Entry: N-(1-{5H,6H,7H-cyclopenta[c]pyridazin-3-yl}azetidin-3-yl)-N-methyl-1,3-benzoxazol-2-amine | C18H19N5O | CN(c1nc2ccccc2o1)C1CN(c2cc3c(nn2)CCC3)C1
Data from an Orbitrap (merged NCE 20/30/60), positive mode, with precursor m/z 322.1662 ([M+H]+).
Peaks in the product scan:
+++ (30-100%) | 174.1025	322.1660
++ (5-30%) | 187.0865	146.0709
+ (0-5%) | 173.0946	119.0600	291.1239	147.0914	133.0755	279.1246
